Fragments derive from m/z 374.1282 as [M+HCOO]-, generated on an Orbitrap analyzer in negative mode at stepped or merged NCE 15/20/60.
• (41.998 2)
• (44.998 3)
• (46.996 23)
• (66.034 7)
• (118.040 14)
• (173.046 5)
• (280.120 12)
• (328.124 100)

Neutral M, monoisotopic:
329.1310
Formulas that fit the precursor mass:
C11H19F4N5S (+0.8 ppm), C13H25F2NO2S2 (+1.6 ppm), C8H18ClF2N9O (+2.8 ppm), C16H19N5OS (-3.1 ppm), C10H18F3N5O4 (-3.3 ppm); 21 CHNOPSFCl formulas within 5 ppm
Which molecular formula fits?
C16H19N5OS
Molecular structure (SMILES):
CSCCC(C(=O)NCc1nnc2ccccn12)n1cccc1
